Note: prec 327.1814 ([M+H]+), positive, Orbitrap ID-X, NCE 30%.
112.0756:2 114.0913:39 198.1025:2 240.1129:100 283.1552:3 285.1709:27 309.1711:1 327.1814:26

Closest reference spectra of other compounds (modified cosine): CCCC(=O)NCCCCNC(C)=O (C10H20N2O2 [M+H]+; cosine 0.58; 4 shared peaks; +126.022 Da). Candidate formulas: C18H22N4O2 (-0.5 ppm), C10H24ClFN8O (-1.3 ppm), C13H23ClN8 (+2.2 ppm), C13H25F3N4S (-3.3 ppm), C15H28F2O3S (+4.3 ppm); 17 CHNOPSFCl formulas within 5 ppm. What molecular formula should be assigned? C18H22N4O2. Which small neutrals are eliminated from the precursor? C4H9NO (morpholine) to 240.1129. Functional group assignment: ketone, tertiary amine, benzene ring, morpholine, imidazole, pyrazole. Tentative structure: CC(=O)c1c(C)nn2c3ccccc3n(CCN3CCOCC3)c12.
